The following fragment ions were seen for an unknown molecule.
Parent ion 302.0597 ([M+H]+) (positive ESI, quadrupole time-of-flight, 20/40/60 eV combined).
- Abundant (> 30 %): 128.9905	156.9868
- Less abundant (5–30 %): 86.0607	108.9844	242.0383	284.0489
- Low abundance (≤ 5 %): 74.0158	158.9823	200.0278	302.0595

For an [M+H]+ ion, the uncharged species has mass 302.0597 - 1.0073 = 301.0524 Da.
Of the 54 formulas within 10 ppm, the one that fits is C13H13ClFNO4 (+2.4 ppm, RDBE 7).
Can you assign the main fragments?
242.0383 C11H10ClFNO2+, loss of acetic acid (C2H4O2)
156.9868 C7H3ClFO+, loss of C6H11NO3
128.9905 C6H3ClF+, loss of C7H11NO4
108.9844 C6H2Cl+, loss of C7H12FNO4
86.0607 C4H8NO+, loss of C9H6ClFO3
Substructures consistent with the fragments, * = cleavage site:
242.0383 *C1COCCN1C(=O)c1ccc(F)c(Cl)c1
156.9868 *C(=O)c1ccc(F)c(Cl)c1
128.9905 *c1ccc(F)c(Cl)c1
108.9844 *c1ccc(*)c(Cl)c1
The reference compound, O=C(O)CC1COCCN1C(=O)c1ccc(F)c(Cl)c1, has the formula C13H13ClFNO4.
Heads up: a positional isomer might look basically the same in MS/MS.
